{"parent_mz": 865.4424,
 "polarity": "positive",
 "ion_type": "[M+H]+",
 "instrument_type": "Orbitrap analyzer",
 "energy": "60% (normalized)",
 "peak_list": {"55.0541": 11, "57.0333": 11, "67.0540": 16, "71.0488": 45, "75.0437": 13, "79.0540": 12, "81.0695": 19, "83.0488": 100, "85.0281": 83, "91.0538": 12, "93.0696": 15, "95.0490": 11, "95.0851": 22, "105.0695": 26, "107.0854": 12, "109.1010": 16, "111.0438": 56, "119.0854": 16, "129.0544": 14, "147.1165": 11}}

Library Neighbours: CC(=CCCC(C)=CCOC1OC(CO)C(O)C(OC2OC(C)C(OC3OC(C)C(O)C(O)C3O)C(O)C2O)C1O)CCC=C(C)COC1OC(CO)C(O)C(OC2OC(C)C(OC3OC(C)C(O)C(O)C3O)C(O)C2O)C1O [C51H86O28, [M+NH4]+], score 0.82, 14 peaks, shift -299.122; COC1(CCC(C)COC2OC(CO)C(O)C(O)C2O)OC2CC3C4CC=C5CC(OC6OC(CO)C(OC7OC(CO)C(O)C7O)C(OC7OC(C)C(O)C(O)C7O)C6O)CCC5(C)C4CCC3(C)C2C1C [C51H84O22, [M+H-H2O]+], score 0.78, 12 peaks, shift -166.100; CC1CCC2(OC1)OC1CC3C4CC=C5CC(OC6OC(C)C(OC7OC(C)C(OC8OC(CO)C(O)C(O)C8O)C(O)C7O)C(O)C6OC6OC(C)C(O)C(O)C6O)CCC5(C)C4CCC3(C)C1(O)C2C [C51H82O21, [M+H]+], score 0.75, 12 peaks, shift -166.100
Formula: C41H68O19
Rdbe: 8
Class: Lipids and lipid-like molecules > Prenol lipids > Terpene glycosides
Smiles: C(C)(=CCCC(C)(O)C=C)CCC=C(C)COC1OC(C)C(OC2OC(C)C(OC3OC(C)C(OC4OC(C)C(OC(C)=O)C(O)C4O)C(O)C3O)C(O)C2O)C(O)C1O
